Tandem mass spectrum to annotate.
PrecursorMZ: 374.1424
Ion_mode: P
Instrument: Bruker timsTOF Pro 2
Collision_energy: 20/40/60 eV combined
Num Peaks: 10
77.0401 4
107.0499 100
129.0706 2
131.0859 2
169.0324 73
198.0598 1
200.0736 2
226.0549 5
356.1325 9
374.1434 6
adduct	[M+H]+
formula	C20H23NO4S
smiles	CN(Cc1ccc(S(C)(=O)=O)cc1)C(=O)C1(O)CCc2ccccc2C1
name	2-hydroxy-N-[(4-methanesulfonylphenyl)methyl]-N-methyl-1,2,3,4-tetrahydronaphthalene-2-carboxamide
